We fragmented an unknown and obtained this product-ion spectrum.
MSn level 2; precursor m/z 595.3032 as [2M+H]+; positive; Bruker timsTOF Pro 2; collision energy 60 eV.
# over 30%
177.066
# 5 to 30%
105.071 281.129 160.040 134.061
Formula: C17H19N3O2
Smiles: CC(NC(=O)NCc1cccc(C(N)=O)c1)c1ccccc1
